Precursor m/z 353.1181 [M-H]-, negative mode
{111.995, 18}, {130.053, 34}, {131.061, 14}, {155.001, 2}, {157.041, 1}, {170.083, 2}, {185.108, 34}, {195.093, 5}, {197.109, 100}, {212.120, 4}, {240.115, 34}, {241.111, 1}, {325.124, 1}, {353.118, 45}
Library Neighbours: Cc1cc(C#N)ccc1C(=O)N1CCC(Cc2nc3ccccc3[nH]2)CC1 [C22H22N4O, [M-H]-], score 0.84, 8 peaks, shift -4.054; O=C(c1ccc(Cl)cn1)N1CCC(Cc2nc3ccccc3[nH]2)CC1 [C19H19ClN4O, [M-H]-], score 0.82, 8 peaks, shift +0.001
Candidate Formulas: C15H20FN4O3P (-0.9 ppm), C19H19ClN4O (+1.8 ppm), C9H19F5N6OS (-2.1 ppm), C9H16F6N6O2 (+4.2 ppm); 92 CHNOPSFCl formulas within 10 ppm
Formula: C19H19ClN4O
Fragments: 240.115 C14H14N3O-; 197.109 C13H13N2-; 185.108 C12H13N2-
Rdbe: 12
Smiles: O=C(c1ccncc1Cl)N1CCC(Cc2nc3ccccc3[nH]2)CC1
Instrument: Bruker timsTOF Pro 2
Collision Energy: 40 eV
Ccs: 186.6
